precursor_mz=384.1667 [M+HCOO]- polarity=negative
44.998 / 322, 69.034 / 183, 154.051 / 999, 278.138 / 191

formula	C17H25NO6
fragments	154.051 C7H8NO3-; 69.034 C4H5O-; 44.998 CHO2-
class	Organoheterocyclic compounds > Piperidines > Piperidinones
np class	Alkaloids > Lysine alkaloids > Piperidine alkaloids
smiles	CC(=O)OC1(C)CC(C)C(=O)C(C(O)CC2CC(=O)NC(=O)C2)C1
name	Acetoxycycloheximide
instrument	Orbitrap ID-X
collision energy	merged NCE 15/20/60
